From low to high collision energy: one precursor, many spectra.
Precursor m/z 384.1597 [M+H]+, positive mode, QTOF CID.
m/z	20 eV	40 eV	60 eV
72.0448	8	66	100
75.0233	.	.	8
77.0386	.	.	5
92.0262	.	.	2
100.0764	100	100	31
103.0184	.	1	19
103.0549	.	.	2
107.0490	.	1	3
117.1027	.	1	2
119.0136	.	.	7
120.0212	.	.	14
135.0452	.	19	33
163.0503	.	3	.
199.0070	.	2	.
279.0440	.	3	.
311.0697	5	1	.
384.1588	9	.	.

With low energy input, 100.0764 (C5H10NO+) is the prominent product ion; with high energy input, 72.0448 (C3H6NO+) is.
Fragments	135.0452 C8H7O2+; 103.0184 C7H3O+; 100.0764 C5H10NO+; 72.0448 C3H6NO+
Formula	C17H25N3O5S
Smiles	O=C(OC)c1cccc(S(=O)(=O)N2CCN(C(=O)N(CC)CC)CC2)c1
